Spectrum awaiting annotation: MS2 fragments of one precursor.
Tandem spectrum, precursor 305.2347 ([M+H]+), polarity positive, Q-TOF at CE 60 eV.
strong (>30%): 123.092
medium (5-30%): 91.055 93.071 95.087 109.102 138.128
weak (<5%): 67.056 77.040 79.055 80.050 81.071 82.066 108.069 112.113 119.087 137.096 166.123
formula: C17H28N4O
rdbe: 6
smiles: n1(C)nc(CCNC(=O)C2CNCC23CCCCC3)cc1C
name: N-[2-(1,5-dimethyl-1H-pyrazol-3-yl)ethyl]-2-azaspiro[4.5]decane-4-carboxamide
